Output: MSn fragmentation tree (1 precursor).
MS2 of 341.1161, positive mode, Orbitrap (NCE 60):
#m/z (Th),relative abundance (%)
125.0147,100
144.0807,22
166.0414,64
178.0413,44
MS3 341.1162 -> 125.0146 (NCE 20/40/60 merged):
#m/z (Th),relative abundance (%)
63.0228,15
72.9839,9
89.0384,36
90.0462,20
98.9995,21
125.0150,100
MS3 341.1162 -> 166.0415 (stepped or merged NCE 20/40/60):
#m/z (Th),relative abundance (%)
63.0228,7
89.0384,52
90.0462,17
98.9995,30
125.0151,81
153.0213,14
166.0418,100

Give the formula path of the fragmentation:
C18H18ClN4O+ -(C11H12N4O)-> C7H6Cl+
How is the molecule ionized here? [M+H]+
Predicted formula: C18H17ClN4O
Putative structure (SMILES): Cc1cccc(NC(=O)c2nnn(-c3cc(C)ccc3Cl)c2C)c1
